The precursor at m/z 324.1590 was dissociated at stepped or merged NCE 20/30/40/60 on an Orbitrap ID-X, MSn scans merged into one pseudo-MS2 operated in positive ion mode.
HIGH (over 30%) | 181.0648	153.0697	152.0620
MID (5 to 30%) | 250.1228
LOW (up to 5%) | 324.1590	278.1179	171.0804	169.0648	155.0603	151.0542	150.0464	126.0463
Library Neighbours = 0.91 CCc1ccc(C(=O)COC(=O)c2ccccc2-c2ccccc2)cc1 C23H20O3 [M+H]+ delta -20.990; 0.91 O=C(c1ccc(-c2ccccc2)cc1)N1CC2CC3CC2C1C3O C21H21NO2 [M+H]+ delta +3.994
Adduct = [M+H]+
Neutral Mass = 323.1521
Candidate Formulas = C8H21F4N7S (+0.6 ppm), C18H23F2NS (-0.6 ppm), C20H21NO3 (-1.3 ppm), C14H27Cl2N3O (-4.3 ppm); 19 CHNOPSFCl formulas within 5 ppm
Formula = C20H21NO3
Smiles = CCOC(=O)C1CCCN1C(=O)c1ccc(-c2ccccc2)cc1
